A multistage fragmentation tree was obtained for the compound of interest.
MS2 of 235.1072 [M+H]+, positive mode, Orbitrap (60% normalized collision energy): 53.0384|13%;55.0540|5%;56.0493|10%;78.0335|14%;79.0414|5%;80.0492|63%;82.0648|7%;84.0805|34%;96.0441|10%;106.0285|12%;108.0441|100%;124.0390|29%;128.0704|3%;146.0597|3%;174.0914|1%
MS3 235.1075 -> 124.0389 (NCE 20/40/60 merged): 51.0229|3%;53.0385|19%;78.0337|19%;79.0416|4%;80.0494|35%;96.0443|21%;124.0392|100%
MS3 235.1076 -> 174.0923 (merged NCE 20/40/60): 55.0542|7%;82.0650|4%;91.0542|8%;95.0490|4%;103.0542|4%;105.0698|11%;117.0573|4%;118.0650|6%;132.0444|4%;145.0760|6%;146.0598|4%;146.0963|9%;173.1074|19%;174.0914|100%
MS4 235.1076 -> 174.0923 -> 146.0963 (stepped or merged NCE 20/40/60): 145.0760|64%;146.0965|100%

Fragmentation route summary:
C12H15N2O3+ -(C6H9NO)-> C6H6NO2+
C12H15N2O3+ -(CH3NO2)-> C11H12NO+ -(CO)-> C10H12N+
Question: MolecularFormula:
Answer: C12H14N2O3
Question: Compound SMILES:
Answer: O=C(O)C1CCCCN1C(=O)c1cccnc1
